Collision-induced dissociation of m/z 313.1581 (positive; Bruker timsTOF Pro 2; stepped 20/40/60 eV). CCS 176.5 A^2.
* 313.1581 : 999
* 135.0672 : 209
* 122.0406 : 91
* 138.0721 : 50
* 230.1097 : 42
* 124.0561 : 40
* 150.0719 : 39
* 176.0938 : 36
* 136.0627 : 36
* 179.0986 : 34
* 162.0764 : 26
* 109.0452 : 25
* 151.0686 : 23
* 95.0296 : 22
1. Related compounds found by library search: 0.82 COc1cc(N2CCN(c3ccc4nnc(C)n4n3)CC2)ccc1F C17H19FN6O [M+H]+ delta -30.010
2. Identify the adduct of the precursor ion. [M+H]+
3. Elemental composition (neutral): C16H17FN6
4. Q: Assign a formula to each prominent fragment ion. 150.0719 C9H9FN+; 138.0721 C8H9FN+; 135.0672 C6H7N4+; 124.0561 C7H7FN+; 122.0406 C7H5FN+
5. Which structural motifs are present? aniline nitrogen, benzene ring, piperazine, aryl fluoride
6. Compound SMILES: Cc1nnc2ccc(N3CCN(c4ccccc4F)CC3)nn12
